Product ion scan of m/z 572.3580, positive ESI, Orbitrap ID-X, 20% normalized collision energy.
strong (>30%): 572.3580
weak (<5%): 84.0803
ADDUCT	[M+H]+
CANDIDATE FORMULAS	C33H49NO7 (-0.3 ppm), C29H46ClN9O (-1.2 ppm), C22H51ClN9O4P (+3.0 ppm), C28H50ClF4N3O2 (-3.6 ppm); 83 CHNOPSFCl formulas within 5 ppm
FORMULA	C33H49NO7
NAME	Veratrosine
SMILES	Cc1c(C(C)C2NCC(C)CC2O)ccc2c1CC1C2CC=C2CC(OC3OC(CO)C(O)C(O)C3O)CCC21C
